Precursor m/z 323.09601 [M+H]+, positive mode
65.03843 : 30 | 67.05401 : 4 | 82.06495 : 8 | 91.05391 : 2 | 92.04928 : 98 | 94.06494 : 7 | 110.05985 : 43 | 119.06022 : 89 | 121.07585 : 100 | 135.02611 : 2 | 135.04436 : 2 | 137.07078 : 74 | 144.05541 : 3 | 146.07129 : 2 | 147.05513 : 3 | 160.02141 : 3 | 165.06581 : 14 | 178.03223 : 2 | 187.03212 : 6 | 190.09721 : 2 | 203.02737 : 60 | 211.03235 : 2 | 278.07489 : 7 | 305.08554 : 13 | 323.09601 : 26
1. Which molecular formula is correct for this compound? C17H14N4OS
2. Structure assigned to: 6-Cyclopropyl-N-(4-phenyl-1,3-thiazol-2-yl)pyrimidine-4-carboxamide
3. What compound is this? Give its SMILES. O=C(Nc1nc(-c2ccccc2)cs1)c1cc(C2CC2)ncn1
4. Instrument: Orbitrap ID-X
5. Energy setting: NCE 45%
